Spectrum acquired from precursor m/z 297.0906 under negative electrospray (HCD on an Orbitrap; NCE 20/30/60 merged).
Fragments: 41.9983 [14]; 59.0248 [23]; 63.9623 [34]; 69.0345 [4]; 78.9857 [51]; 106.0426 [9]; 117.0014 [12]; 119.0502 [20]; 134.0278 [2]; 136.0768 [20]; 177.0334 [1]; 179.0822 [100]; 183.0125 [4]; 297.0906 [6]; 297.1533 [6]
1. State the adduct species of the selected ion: [M-H]-
2. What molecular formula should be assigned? C13H18N2O4S
3. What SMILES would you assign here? O=C(NCCc1ccc(O)cc1)NC1CCS(=O)(=O)C1
